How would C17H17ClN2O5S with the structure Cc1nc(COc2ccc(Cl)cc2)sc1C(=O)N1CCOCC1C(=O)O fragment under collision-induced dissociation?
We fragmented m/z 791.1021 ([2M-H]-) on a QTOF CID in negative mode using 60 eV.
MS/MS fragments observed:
**dominant** 126.996 [C6H4ClO-] / 166.007 / 238.010 [C11H9ClNOS-]
**minor** 70.997
CCS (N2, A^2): 261.6
